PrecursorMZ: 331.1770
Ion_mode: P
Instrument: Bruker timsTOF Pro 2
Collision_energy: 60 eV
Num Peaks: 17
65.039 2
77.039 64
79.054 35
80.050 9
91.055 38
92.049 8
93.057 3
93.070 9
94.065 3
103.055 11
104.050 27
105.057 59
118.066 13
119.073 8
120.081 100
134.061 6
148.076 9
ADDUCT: [M+H]+
FORMULA: C17H22N4O3
SMILES: Cc1noc(C2(NC(=O)c3cccc(N(C)C)c3)CCOCC2)n1
NAME: 3-(dimethylamino)-N-[4-(3-methyl-1,2,4-oxadiazol-5-yl)oxan-4-yl]benzamide
